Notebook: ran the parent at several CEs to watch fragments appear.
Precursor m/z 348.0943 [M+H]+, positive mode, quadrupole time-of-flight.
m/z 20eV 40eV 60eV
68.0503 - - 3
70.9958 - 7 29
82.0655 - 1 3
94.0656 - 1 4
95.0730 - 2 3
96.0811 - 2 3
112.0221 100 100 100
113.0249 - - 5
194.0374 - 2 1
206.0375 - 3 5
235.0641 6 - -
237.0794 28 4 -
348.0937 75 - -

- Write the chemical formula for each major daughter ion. 237.0794 C12H14ClN2O+; 112.0221 C5H6NS+
- Candidate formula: C17H18ClN3OS
- 2D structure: Cc1ncc(CN2CCC(c3nc4cc(Cl)ccc4o3)CC2)s1
